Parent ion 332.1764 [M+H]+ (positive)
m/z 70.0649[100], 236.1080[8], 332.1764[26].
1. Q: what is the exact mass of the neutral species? 331.1696
2. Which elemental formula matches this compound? C18H22FN3O2
3. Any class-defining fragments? 70.0649 = pyrrolinium (proline/pyrrolidine immonium)
4. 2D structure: COc1ccc(CC(=O)N2CCCC2c2c(C)n[nH]c2C)cc1F
5. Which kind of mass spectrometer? Orbitrap ID-X
6. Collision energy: 20% (normalized)
